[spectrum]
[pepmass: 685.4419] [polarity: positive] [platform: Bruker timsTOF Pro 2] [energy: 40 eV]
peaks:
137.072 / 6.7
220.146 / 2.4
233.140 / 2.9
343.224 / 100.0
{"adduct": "[2M+H]+", "formula": "C18H26N6O", "fragments": "343.224 C18H27N6O+, 137.072 C7H9N2O+", "rdbe": "9", "smiles": "Cc1ccc(N(C)C2CCN(C(=O)c3cnn(C(C)C)c3)CC2)nn1"}
